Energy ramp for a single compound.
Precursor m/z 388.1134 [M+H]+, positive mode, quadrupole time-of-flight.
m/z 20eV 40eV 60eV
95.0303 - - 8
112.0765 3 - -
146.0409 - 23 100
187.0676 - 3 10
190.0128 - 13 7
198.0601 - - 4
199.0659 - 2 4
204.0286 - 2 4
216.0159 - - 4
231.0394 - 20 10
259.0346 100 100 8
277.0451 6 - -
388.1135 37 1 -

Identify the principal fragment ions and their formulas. 259.0346 C13H8FN2OS+, 231.0394 C12H8FN2S+. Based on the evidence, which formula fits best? C19H18FN3O3S. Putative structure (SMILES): Cc1nn(-c2ccc(F)cc2)c2sc(C(=O)N(C)C3CC(C(=O)O)C3)cc12.
